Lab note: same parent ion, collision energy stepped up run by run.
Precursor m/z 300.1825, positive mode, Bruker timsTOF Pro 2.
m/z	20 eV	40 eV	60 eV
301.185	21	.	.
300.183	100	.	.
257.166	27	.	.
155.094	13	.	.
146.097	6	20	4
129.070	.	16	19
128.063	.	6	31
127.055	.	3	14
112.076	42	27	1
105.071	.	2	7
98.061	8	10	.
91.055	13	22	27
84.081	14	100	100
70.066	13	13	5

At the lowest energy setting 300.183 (C16H22N5O+) is the base peak; at the highest, 84.081 (C5H10N+) is.
adduct	[M+H]+
fragments	155.094 C6H11N4O+, 112.076 C6H10NO+, 98.061 C5H8NO+, 91.055 C7H7+, 84.081 C5H10N+, 70.066 C4H8N+
formula	C16H21N5O
smiles	n1nnc(CCCc2ccccc2)n1CC(=O)N1CCCC1
